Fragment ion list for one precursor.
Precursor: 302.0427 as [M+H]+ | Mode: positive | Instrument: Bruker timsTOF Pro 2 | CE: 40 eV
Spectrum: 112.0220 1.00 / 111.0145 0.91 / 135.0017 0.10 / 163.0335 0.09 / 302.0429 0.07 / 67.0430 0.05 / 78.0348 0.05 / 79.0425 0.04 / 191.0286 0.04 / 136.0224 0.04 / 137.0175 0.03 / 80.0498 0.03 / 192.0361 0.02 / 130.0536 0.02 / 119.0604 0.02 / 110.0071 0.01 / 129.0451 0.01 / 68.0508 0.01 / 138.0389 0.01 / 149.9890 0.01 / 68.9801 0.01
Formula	C14H11N3OS2
Smiles	N#Cc1ccsc1N1CCC(Sc2ccncc2)C1=O
